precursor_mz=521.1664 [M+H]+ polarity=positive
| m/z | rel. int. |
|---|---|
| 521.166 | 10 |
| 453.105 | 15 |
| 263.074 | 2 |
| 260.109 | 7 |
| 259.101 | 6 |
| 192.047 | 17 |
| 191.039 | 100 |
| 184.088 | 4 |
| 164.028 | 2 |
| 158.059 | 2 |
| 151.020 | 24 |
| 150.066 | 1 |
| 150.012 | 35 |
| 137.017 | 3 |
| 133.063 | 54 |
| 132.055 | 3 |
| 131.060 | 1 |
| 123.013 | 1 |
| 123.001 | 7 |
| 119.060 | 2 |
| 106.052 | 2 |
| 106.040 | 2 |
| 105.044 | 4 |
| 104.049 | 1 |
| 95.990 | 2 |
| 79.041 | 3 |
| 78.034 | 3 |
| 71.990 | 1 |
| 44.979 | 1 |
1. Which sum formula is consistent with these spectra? C27H28N4O3S2
2. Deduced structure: c1(SC2CCCC2)nnc(COc2ccc(-c3ccc(S(C)(=O)=O)cc3)c(C)c2)n1-c1cccnc1
3. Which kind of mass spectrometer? Orbitrap ID-X, MSn scans merged into one pseudo-MS2
4. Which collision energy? stepped or merged NCE 20/30/40/60
